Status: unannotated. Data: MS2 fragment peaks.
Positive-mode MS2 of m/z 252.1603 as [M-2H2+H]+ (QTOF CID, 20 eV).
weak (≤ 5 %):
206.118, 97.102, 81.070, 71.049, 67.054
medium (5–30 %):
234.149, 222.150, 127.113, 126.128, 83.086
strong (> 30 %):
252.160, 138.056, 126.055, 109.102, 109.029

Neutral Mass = 255.1834
Precursor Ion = C14H22NO3+
Fragments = 222.150 C13H20NO2+, 138.056 C7H8NO2+, 127.113 C8H15O+, 126.128 C8H16N+, 126.055 C6H8NO2+, 109.102 C8H13+, 109.029 C6H5O2+, 83.086 C6H11+
Neutral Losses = CH2O (formaldehyde) to 222.150
Formula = C14H25NO3
Rdbe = 3
Groups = amide, alcohol, methoxy
Smiles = CCC1(CC)C(NC(=O)C2(O)CCC2)CC1OC
